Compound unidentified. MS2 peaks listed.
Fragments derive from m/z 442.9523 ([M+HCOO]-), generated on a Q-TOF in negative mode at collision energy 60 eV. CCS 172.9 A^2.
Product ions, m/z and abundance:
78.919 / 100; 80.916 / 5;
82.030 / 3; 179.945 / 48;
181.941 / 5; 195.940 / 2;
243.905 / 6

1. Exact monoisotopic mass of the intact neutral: 397.9548
2. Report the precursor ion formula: C13H11BrF3N2O5S-
3. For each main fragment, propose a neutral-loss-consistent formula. 179.945 C7H3BrN-; 78.919 Br-
4. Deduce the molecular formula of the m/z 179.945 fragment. C7H3BrN-
5. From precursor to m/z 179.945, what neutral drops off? C6H8F3NO5S
6. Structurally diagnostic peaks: 78.919 = bromide
7. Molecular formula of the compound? C12H10BrF3N2O3S
8. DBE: 7
9. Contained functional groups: alcohol; nitrile; sulfonamide; benzene ring; pyrrolidine; trifluoromethyl; aryl bromide
10. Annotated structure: N#Cc1cc(Br)cc(S(=O)(=O)N2CCC(O)(C(F)(F)F)C2)c1
